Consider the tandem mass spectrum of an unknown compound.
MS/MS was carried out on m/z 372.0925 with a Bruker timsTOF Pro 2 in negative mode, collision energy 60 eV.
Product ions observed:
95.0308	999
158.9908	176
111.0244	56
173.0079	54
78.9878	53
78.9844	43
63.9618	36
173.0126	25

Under [M+HCOO]-, neutral M equals 372.0925 - 44.9982 = 327.0943 Da.
Of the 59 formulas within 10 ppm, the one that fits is C15H18FNO4S (+0.7 ppm, RDBE 7).
Assign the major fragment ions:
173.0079 C7H6FO2S-, loss of C9H13NO4
95.0308 C6H4F-, loss of C10H15NO6S
78.9878 CH3O2S-, loss of C15H16FNO4
63.9618 O2S-, loss of C16H19FNO4
The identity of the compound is O=C(NCCS(=O)(=O)c1ccc(F)cc1)C1CC12CCOC2, formula C15H18FNO4S.
